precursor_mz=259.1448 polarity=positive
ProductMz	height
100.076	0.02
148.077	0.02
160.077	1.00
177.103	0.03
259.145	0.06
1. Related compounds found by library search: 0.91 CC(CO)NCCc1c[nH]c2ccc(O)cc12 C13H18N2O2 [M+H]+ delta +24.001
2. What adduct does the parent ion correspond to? [M+H]+
3. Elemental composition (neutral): C15H18N2O2
4. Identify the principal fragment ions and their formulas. 160.077 C10H10NO+
5. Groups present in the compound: amide, benzene ring
6. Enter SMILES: C=CCCC(=O)NCCc1nc2c(C)cccc2o1
7. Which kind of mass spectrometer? Bruker timsTOF Pro 2
8. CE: 20 eV
9. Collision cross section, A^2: 158.5
